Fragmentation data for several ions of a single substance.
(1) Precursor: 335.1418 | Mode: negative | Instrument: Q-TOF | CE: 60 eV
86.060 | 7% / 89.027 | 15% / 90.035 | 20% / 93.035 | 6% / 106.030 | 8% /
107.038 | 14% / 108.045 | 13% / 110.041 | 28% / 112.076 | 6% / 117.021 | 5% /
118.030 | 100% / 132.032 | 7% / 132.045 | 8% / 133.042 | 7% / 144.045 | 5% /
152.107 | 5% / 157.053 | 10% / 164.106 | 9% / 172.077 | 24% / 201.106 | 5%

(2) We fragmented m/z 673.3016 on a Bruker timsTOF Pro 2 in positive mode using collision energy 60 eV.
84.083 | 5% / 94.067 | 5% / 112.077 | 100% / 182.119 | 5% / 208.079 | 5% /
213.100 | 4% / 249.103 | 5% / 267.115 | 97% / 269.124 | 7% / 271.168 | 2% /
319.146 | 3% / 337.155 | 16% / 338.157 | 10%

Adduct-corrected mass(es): 336.1491 from 335.1418 as [M-H]-; 336.1472 from 673.3016 as [2M+H]+.
Q: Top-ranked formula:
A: C17H21FN2O4
Q: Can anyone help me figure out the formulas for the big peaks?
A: from the [2M+H]+ precursor, 337.155 C17H22FN2O4+, 249.103 C13H14FN2O2+, 112.077 C6H10NO+
Q: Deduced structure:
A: CC(C)C(=O)N1CCC(C(=O)Nc2ccc(C(=O)O)cc2F)CC1
Q: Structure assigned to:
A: 3-fluoro-4-[1-(2-methylpropanoyl)piperidine-4-amido]benzoic acid
